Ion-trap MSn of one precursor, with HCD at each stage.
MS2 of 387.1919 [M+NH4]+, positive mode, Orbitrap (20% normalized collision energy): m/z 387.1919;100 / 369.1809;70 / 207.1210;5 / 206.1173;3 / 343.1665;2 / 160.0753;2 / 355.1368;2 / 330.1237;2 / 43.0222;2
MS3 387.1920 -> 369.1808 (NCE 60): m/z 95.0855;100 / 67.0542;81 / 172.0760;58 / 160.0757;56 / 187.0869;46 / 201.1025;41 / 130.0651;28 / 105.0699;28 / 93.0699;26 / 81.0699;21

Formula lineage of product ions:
C21H27N2O5+ -(H2O)-> C21H25N2O4+
1. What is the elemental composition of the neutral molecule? C21H23NO5
2. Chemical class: Organoheterocyclic compounds > Benzazepines
3. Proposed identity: Fumaritridine
4. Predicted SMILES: COc1cc2c(cc1O)C1(OC)Cc3ccc4c(c3C1N(C)CC2)OCO4
5. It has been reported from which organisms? Fumaria rostellata
